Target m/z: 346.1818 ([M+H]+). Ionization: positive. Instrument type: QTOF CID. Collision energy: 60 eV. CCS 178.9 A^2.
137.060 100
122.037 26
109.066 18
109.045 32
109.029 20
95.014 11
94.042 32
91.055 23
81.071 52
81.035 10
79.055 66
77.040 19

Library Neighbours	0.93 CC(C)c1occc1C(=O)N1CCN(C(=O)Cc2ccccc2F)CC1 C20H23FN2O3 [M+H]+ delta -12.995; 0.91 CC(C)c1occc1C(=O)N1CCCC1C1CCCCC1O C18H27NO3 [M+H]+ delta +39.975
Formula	C20H24FNO3
Precursor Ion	C20H25FNO3+
Rdbe	9
Groups	amide, alcohol, benzene ring, pyrrolidine, furan, aryl fluoride
Smiles	c1cc(CC2(CO)CCN(C(=O)c3ccoc3C(C)C)C2)ccc1F
